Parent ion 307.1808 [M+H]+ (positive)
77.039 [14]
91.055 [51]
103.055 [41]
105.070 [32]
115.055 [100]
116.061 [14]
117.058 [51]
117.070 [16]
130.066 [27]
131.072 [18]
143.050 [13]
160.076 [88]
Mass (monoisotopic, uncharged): 306.1732. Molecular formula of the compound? C20H22N2O. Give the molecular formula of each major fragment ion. 160.076 C10H10NO+, 117.058 C8H7N+, 115.055 C9H7+, 103.055 C8H7+, 91.055 C7H7+. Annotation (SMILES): c12c(cccc1C(=O)N1CCC(c3ccccc3)C1)CCNC2. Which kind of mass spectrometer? Bruker timsTOF Pro 2. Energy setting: 60 eV. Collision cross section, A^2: 170.6.
